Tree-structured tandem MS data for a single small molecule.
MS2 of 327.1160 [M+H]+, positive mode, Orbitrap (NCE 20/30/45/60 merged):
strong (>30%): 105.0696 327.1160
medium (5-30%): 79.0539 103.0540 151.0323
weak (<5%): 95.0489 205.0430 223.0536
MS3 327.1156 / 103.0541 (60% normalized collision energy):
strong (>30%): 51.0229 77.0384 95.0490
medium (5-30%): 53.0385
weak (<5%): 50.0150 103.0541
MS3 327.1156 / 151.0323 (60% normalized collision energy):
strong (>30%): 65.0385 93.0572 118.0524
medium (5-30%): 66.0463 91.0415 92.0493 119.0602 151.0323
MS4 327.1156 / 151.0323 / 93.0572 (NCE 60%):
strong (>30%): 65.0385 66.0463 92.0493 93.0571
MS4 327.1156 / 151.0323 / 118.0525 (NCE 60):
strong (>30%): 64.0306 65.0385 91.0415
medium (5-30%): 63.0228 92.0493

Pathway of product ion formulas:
C18H19N2O2S+, minus C10H12N2O2S gives C8H7+
C18H19N2O2S+, minus C11H12O2 gives C7H7N2S+, minus HS gives C7H6N2+
formula	C18H18N2O2S
smiles	O=C(O)CCn1c(SCCc2ccccc2)nc2ccccc21
name	3-(2-[(2-Phenylethyl)thio]-1H-benzimidazol-1-yl)propanoic acid
